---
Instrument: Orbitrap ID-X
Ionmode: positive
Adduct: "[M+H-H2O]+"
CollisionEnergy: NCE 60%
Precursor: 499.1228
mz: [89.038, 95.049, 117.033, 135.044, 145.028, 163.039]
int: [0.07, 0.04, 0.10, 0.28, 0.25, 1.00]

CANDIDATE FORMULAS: C16H27Cl2F5N6OS (-0.7 ppm), C25H24O12 (-1.3 ppm), C24H31Cl2O6P (+5.0 ppm); 283 CHNOPSFCl formulas within 5 ppm
FORMULA: C25H24O12
FRAGMENTS: 163.039 C9H7O3+; 145.028 C9H5O2+; 135.044 C8H7O2+; 117.033 C8H5O+; 89.038 C7H5+
DIAGNOSTIC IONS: 163.039 = caffeoyl acylium
RDBE: 14
CLASS: Alcohols and polyols
NP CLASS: Shikimates and Phenylpropanoids; Phenylpropanoids (C6-C3)
NAME: Dicaffeoylquinic acid
SMILES: OC1C(OC(=O)C=Cc2ccc(O)c(O)c2)CC(O)(C(=O)O)CC1OC(=O)C=Cc1ccc(O)c(O)c1
REPORTED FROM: Ipomoea batatas, Solidago canadensis and 45 more
